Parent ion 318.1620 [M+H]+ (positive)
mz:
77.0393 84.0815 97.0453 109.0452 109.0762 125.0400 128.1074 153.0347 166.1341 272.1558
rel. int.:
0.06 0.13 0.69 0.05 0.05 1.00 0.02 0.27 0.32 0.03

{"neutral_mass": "317.1540", "candidate_formulas": "C10H20FN9S (+0.3 ppm), C9H22ClF2N7O (+1.5 ppm), C17H20FN3O2 (+2.4 ppm), C12H21ClFN7 (+5.1 ppm); 31 CHNOPSFCl formulas within 10 ppm", "formula": "C17H20FN3O2", "diagnostic_ions": "109.0452 = fluorobenzyl, 84.0815 = tetrahydropyridinium (piperidine type)", "smiles": "Cn1nccc1C1CCN(C(C(=O)O)c2ccc(F)cc2)CC1", "instrument": "Bruker timsTOF Pro 2", "collision_energy": "40 eV", "ccs": "179.3"}
